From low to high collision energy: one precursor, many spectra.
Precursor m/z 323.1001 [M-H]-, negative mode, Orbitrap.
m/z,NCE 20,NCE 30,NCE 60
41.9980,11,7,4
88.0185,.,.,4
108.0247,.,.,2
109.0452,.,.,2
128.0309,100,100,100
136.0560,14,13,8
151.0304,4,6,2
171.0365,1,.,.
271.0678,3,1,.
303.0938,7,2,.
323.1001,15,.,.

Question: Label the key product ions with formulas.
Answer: 136.0560 C8H7FN-; 128.0309 C6H4F2N-; 41.9980 CNO-
Question: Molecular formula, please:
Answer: C16H15F3N2O2
Question: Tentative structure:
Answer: COC(CNC(=O)Nc1c(F)cccc1F)c1cccc(F)c1
